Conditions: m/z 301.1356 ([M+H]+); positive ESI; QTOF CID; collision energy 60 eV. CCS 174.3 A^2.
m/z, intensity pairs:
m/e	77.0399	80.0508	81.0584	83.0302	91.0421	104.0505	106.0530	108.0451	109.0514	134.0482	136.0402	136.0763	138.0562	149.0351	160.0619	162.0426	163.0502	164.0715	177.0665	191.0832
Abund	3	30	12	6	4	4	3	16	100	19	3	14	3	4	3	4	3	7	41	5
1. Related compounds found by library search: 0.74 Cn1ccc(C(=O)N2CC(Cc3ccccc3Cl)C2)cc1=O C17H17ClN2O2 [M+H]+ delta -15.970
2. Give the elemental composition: C17H17FN2O2
3. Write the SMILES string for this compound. Cn1cc(C(=O)N(Cc2cccc(F)c2)C2CC2)ccc1=O
